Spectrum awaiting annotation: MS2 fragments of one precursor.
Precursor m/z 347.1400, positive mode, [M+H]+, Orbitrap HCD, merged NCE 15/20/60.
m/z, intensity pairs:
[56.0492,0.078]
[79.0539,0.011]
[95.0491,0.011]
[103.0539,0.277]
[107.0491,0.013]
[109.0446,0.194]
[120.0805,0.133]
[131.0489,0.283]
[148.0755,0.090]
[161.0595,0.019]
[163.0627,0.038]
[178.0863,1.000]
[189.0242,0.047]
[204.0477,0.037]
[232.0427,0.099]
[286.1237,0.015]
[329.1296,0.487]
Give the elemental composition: C18H19FN2O4. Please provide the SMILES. C(=O)(NCc1ccc(F)cc1)NCC(C)(O)c1ccc2c(c1)OCO2.
